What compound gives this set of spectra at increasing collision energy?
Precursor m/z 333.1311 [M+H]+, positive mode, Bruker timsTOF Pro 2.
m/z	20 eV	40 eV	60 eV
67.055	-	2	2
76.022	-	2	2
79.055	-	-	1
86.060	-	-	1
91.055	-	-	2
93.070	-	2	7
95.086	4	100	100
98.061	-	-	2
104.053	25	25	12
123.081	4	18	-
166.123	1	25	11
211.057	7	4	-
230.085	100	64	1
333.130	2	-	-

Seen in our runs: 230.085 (C10H16NO3S+) tops the low-energy scan, 95.086 (C7H11+) tops the high-energy scan.
Q: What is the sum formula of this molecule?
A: C14H24N2O3S2
Q: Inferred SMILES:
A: O=C(NCCS(=O)(=O)N1CCSCC1)C1CC2CCC1C2
